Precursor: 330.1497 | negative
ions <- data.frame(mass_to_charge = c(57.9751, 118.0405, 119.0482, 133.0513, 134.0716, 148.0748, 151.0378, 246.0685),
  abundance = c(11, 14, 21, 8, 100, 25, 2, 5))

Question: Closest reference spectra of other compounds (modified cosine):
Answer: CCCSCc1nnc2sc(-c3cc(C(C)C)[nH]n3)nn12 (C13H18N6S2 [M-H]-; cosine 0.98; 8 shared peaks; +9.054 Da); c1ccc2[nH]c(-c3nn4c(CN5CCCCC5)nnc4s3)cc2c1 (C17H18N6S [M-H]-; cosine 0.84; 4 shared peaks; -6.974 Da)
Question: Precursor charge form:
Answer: [M-H]-
Question: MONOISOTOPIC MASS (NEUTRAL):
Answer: 331.1579
Question: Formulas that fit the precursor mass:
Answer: C14H22F5NO2 (-0.3 ppm), C12H19F2N7O2 (+0.4 ppm), C14H23ClFN5O (-1.6 ppm), C11H26FN3O5S (-2.2 ppm), C15H21N7S (-2.8 ppm); 21 CHNOPSFCl formulas within 5 ppm
Question: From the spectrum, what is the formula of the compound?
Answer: C15H21N7S
Question: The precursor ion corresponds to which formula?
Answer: C15H20N7S-
Question: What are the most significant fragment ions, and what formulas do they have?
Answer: 246.0685 C10H10N6S-
Question: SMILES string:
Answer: CC(C)c1cc(-c2nn3c(CN4CCCCC4)nnc3s2)n[nH]1
Question: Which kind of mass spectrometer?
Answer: Orbitrap ID-X
Question: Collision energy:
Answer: 60% (normalized)
